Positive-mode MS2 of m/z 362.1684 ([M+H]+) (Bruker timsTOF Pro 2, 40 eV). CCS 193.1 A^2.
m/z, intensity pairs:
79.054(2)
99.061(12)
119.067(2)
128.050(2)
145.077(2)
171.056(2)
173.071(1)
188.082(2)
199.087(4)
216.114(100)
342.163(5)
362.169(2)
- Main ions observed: 342.163 C19H21FN3O2+, 199.087 C12H11N2O+, 99.061 C6H8F+
- Precursor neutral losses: FH (hydrogen fluoride) to 342.163
- Composition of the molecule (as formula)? C19H21F2N3O2
- Functional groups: amide, benzene ring, pyridine
- 2D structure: CCNC(=O)c1cc(NC(=O)C2CCC(F)(F)CC2)nc2ccccc12
- Name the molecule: 2-(4,4-difluorocyclohexaneamido)-N-ethylquinoline-4-carboxamide
